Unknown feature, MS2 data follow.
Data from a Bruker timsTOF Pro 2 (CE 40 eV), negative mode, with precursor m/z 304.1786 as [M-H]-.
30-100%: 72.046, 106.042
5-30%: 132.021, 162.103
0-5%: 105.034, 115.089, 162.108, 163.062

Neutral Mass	305.1852
Precursor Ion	C15H22N5O2-
Fragments	163.062 C7H7N4O-; 162.103 C9H12N3-; 132.021 C6H2N3O-; 115.089 C5H11N2O-; 106.042 C5H4N3-; 72.046 C3H6NO-
Formula	C15H23N5O2
Rdbe	7
Groups	amide, nitrile, urea
Smiles	N(C)C(=O)CCN(C)C(=O)Nc1cc(C#N)cn1C(C)(C)C
